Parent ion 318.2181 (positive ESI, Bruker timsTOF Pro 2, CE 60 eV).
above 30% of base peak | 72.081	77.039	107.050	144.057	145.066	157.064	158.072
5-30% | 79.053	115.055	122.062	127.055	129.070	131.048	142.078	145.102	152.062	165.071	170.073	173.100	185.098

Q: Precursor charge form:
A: [M+H]+
Q: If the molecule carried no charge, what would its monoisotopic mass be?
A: 317.2103
Q: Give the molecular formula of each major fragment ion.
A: 157.064 C11H9O+, 107.050 C7H7O+, 72.081 C4H10N+
Q: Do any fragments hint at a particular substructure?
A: 77.039 = phenyl
Q: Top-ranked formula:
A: C18H27N3O2
Q: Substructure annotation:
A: amide, primary amine, secondary amine, benzene ring, piperidine
Q: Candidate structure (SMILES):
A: CC(C)NCC(=O)N1CCC2(CC1)CC(N)c1ccccc1O2
